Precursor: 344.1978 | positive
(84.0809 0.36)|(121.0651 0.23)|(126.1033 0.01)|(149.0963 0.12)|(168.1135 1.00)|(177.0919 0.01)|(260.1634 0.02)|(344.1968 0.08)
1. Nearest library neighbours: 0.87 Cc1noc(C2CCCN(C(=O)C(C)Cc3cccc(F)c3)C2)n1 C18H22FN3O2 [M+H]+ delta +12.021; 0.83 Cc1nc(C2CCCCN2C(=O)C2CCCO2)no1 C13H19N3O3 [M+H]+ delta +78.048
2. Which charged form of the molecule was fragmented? [M+H]+
3. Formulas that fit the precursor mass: C19H25N3O3 (+2.7 ppm), C14H31FNO5P (-5.4 ppm), C16H27ClFN5 (-9.8 ppm); 40 CHNOPSFCl formulas within 10 ppm
4. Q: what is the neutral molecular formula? C19H25N3O3
5. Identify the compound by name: 3-(4-methoxyphenyl)-2-methyl-1-[2-(5-methyl-1,2,4-oxadiazol-3-yl)piperidin-1-yl]propan-1-one
6. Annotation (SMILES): COc1ccc(CC(C)C(=O)N2CCCCC2c2noc(C)n2)cc1
7. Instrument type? Bruker timsTOF Pro 2
8. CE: 20 eV
9. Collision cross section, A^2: 177.1
